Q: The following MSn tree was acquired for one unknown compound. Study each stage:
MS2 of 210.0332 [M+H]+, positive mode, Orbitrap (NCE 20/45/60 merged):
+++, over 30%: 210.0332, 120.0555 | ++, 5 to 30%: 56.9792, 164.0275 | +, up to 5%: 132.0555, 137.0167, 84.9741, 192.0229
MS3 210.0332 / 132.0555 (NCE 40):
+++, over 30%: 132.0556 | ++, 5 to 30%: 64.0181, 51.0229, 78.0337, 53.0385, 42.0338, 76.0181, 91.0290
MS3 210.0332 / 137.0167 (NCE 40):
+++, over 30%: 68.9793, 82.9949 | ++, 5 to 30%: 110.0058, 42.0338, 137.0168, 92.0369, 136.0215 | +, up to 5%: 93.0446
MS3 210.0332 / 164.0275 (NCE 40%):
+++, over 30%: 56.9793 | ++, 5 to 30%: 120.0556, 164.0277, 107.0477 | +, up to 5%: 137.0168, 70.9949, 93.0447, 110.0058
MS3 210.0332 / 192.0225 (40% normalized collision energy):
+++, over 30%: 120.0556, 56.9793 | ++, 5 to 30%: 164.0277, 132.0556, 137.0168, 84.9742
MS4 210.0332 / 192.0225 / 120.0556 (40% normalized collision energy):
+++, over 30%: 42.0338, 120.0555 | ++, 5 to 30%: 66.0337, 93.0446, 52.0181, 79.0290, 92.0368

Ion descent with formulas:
C8H8N3O2S+, minus CH2O2 gives C7H6N3S+
C8H8N3O2S+, minus H2O gives C8H6N3OS+
1. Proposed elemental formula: C8H7N3O2S
2. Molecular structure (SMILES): Cn1cc(-c2nc(C(=O)O)cs2)cn1
